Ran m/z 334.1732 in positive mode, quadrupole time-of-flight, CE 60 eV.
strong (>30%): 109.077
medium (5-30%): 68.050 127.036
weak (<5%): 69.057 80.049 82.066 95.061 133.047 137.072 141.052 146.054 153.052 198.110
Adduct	[M+H]+
Neutral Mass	333.1653
Precursor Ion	C18H22F2N3O+
Fragments	153.052 C9H7F2+; 127.036 C7H5F2+; 68.050 C4H6N+
Formula	C18H21F2N3O
Rdbe	9
Groups	amide, benzene ring, piperidine, pyrazole, aryl fluoride
Smiles	Cc1n[nH]c(C)c1CC(=O)N1CCC(c2cccc(F)c2F)CC1
